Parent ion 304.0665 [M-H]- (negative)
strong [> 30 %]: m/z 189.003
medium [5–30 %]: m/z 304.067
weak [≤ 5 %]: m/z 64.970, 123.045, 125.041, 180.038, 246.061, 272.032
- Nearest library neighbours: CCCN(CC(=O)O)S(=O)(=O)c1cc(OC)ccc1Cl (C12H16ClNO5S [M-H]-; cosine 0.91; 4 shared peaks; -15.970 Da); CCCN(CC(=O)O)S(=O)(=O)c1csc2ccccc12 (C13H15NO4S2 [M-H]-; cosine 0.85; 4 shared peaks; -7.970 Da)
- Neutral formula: C12H16FNO5S
- Ion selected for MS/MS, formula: C12H15FNO5S-
- For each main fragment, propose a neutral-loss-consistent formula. 246.061 C10H13FNO3S-, 189.003 C7H6FO3S-
- Compound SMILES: CCCN(CC(=O)O)S(=O)(=O)c1ccc(OC)c(F)c1
- Instrument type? Orbitrap ID-X
- Collision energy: NCE 20
